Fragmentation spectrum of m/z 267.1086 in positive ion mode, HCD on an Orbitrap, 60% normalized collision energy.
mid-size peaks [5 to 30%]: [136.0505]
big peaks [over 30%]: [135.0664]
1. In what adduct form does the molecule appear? [M+H]+
2. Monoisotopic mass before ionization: 266.1015
3. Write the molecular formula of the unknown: C11H14N4O4
4. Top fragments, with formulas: 135.0664 C6H7N4+
5. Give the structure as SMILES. Nc1nccc2c1ncn2C1OC(CO)C(O)C1O
